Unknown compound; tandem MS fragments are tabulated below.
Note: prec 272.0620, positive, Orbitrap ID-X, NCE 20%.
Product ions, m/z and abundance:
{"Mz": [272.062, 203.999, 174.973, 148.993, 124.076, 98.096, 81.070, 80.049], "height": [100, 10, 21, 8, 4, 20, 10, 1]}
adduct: [M+H]+
formula: C11H14ClN3OS
smiles: Cc1nsc(NC(=O)N2CC3CCCC32)c1Cl
name: N-(4-chloro-3-methyl-1,2-thiazol-5-yl)-6-azabicyclo[3.2.0]heptane-6-carboxamide
